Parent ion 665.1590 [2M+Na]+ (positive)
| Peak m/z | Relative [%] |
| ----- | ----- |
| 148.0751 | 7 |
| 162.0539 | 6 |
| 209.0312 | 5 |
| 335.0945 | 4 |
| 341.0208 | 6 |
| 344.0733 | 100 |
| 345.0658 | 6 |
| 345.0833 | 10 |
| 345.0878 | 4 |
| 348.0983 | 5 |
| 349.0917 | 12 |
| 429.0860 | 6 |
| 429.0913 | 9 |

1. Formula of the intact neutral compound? C16H16FNO3S
2. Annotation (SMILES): Cc1cccc(N(C)C(=O)c2cc(S(C)(=O)=O)ccc2F)c1
3. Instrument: Bruker timsTOF Pro 2
4. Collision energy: stepped 20/40/60 eV
5. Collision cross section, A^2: 238.0
